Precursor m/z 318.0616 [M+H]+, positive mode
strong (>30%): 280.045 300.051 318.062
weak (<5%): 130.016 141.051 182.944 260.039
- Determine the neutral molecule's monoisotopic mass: 317.0543
- Formula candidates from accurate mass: C13H11ClF3N3O (+0.2 ppm), C12H12FNO8 (-1.2 ppm), C8H17ClFN5OS2 (-1.2 ppm), C15H11NO7 (+2.4 ppm), C10H12ClF4N3O2 (-3.4 ppm); 34 CHNOPSFCl formulas within 5 ppm
- Candidate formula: C13H11ClF3N3O
- What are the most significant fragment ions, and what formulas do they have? 300.051 C13H10ClF3N3+; 280.045 C13H9ClF2N3+; 130.016 C4H5ClN3+
- Structure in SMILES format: OC(CNc1ncc(Cl)cn1)(c1ccccc1)C(F)(F)F
- MS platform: Orbitrap ID-X
- CE: NCE 20%
